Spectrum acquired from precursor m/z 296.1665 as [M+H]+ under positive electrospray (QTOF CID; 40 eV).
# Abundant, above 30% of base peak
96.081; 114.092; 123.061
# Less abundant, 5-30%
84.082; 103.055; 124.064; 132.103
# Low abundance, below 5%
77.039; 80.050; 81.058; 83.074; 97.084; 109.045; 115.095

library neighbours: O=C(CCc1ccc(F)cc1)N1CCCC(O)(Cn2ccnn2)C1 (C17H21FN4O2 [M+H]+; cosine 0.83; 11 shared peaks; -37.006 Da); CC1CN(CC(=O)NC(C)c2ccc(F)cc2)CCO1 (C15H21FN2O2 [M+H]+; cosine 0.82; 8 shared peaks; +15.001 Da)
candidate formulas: C16H22FNO3 (+2.9 ppm), C12H21N7S (+4.4 ppm), C11H20F3N5O (-9.4 ppm); 18 CHNOPSFCl formulas within 10 ppm
formula: C16H22FNO3
precursor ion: C16H23FNO3+
diagnostic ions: 109.045 = fluorobenzyl; 84.082 = tetrahydropyridinium (piperidine type)
smiles: CC(CC(=O)N1CCCC(O)(CO)C1)c1ccc(F)cc1
